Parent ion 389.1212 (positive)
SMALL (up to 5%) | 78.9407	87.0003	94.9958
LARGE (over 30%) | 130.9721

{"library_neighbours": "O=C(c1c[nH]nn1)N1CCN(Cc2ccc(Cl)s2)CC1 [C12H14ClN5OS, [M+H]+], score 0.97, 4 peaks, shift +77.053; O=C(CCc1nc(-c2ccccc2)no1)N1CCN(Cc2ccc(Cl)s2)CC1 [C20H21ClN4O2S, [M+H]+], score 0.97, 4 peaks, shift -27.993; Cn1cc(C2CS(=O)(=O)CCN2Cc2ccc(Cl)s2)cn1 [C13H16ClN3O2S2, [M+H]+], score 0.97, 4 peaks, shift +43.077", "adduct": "[M+H]+", "neutral_mass": "388.1125", "formula": "C19H21ClN4OS", "smiles": "Cn1c(CN2CCN(Cc3ccc(Cl)s3)CC2)nc2ccccc2c1=O", "instrument": "Bruker timsTOF Pro 2", "collision_energy": "60 eV"}
